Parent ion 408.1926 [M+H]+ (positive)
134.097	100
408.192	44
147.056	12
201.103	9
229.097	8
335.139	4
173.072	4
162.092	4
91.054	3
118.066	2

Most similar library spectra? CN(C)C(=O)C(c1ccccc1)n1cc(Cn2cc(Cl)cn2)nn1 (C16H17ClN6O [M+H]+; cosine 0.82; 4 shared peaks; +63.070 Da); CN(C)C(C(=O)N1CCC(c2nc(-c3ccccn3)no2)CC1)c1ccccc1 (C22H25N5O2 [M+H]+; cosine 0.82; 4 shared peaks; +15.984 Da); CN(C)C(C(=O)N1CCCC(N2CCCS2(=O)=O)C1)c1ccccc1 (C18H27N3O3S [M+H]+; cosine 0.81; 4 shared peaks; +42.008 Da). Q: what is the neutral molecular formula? C23H25N3O4. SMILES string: CN(C)C(=O)C(OC(=O)C1CCN(c2nc3ccccc3o2)CC1)c1ccccc1. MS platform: Bruker timsTOF Pro 2. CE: stepped 20/40/60 eV. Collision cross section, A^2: 190.6.
